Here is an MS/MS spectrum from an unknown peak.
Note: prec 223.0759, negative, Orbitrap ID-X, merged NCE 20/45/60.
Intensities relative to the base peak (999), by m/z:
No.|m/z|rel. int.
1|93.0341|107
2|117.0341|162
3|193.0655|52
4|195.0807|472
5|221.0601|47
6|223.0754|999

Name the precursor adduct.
[M-H]-
Candidate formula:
C15H12O2
Report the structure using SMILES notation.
c1ccc(C=CC(=O)c2ccccc2)c(O)c1
Chemical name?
2-Hydroxychalcone
